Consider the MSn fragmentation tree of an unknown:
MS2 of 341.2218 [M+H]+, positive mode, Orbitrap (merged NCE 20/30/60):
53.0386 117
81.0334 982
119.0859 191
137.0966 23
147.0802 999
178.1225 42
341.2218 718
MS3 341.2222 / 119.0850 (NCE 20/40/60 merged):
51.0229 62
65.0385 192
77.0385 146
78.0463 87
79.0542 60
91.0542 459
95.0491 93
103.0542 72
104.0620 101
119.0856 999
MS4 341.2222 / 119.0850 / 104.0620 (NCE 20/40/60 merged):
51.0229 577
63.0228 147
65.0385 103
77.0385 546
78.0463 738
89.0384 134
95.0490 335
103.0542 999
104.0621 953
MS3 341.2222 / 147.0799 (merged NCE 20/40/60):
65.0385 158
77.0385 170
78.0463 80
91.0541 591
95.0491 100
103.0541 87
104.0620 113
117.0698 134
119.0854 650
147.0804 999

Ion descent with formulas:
C21H29N2O2+, minus C12H18N2O2 gives C9H11+, minus CH3 gives C8H8+
C21H29N2O2+, minus C11H18N2O gives C10H11O+
1. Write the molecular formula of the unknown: C21H28N2O2
2. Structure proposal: Cc1cc(C)c(C(=O)NCC2CCN(Cc3ccco3)CC2)c(C)c1
